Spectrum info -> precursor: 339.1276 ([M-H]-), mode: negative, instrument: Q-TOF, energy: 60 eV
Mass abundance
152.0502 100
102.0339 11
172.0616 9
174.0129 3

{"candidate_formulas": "C18H17FN4O2 (+3.9 ppm), C15H27ClFO3P (-6.4 ppm), C21H24S2 (+8.6 ppm); 58 CHNOPSFCl formulas within 10 ppm", "formula": "C18H17FN4O2", "precursor_ion": "C18H16FN4O2-", "name": "N-{[2-fluoro-4-(pyridin-4-yl)phenyl]methyl}-5-(oxolan-2-yl)-1,3,4-oxadiazol-2-amine", "smiles": "Fc1cc(-c2ccncc2)ccc1CNc1nnc(C2CCCO2)o1"}
